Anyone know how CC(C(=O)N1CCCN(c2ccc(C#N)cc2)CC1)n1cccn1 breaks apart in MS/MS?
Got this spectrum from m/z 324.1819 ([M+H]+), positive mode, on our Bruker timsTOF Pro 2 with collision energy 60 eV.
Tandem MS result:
95.0610|999[C5H7N2+] 129.0456|242[C8H5N2+] 170.0715|160[C10H8N3+] 102.0346|144[C7H4N+] 145.0766|143[C9H9N2+] 69.0456|111[C3H5N2+] 131.0604|108[C8H7N2+] 68.0504|99[C4H6N+]
Collision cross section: 168.4
